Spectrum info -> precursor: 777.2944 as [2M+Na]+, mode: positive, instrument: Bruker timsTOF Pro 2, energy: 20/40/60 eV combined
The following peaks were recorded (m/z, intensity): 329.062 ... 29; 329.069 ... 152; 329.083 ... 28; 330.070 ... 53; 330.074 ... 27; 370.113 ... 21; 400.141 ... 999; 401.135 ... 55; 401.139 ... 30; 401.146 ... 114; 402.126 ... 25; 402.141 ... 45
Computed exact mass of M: 377.1522
Formula, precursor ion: C34H46N10NaO6S2+
Which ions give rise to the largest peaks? 400.141 C17H23N5NaO3S+
What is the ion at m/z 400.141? C17H23N5NaO3S+
Formula: C17H23N5O3S
Double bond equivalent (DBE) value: 9
Can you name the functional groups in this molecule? amide, sulfonamide, pyrrolidine, imidazole
Which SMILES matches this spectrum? O=S(=O)(c1c[nH]c(C(=O)N2CCCC2)c1)N(Cc1nccn1C)C1CC1
